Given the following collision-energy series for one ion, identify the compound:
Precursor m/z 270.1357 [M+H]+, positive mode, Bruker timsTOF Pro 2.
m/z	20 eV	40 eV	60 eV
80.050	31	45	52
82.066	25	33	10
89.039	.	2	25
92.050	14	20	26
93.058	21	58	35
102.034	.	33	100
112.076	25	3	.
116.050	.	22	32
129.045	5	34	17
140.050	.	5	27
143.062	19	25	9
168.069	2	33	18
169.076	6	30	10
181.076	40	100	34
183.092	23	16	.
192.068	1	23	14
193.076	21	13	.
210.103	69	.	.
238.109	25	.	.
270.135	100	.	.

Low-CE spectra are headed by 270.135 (C14H16N5O+); high-CE spectra are headed by 102.034 (C7H4N+).
Fragments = 238.109 C13H12N5+; 183.092 C12H11N2+; 181.076 C12H9N2+; 169.076 C11H9N2+; 168.069 C11H8N2+; 143.062 C9H7N2+; 140.050 C10H6N+; 129.045 C8H5N2+
Formula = C14H15N5O
Smiles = COC1CN(c2ccc(C#N)cc2)CC1c1c[nH]nn1
